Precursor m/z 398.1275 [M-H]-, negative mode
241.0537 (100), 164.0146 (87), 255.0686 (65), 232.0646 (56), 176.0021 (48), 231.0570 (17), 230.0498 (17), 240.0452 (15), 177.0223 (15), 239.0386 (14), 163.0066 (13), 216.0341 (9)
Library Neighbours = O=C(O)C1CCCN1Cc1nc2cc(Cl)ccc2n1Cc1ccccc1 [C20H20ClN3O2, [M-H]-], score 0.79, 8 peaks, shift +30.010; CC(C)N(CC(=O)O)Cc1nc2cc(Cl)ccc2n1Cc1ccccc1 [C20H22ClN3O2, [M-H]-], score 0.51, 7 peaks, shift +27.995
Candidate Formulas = C21H22ClN3O3 (-0.5 ppm), C12H26N5O6PS (+1.6 ppm), C10H21F4N5O7 (-7.4 ppm); 130 CHNOPSFCl formulas within 10 ppm
Formula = C21H22ClN3O3
Fragments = 255.0686 C15H12ClN2-; 241.0537 C14H10ClN2-; 239.0386 C14H8ClN2-; 232.0646 C12H11ClN3-; 230.0498 C12H9ClN3-; 177.0223 C9H6ClN2-; 176.0021 C8H3ClN3-; 163.0066 C8H4ClN2-
Rdbe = 12
Smiles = COC1CC(C(=O)O)N(Cc2nc3cc(Cl)ccc3n2Cc2ccccc2)C1
Instrument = Bruker timsTOF Pro 2
Collision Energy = 40 eV
Ccs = 206.4
